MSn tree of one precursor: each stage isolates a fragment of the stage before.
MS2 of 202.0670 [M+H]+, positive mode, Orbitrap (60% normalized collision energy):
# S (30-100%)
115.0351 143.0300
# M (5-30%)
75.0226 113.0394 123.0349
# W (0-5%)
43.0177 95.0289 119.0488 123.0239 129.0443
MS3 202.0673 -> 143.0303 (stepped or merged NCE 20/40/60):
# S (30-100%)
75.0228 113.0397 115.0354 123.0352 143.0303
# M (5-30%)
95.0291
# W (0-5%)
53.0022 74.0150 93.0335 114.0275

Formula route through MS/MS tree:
C9H10F2NO2+ -(C2H5NO)-> C7H5F2O+
1. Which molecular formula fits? C9H9F2NO2
2. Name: (3R)-3-amino-3-(2,4-difluorophenyl)propanoic acid
3. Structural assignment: NC(CC(=O)O)c1ccc(F)cc1F
